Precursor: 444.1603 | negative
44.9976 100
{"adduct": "[M+HCOO]-", "formula": "C21H25N3O3S", "smiles": "COc1ccc(CC(=O)NCCn2nc(C)c(-c3ccsc3)c2C)cc1OC", "instrument": "Orbitrap ID-X", "collision_energy": "NCE 60%"}
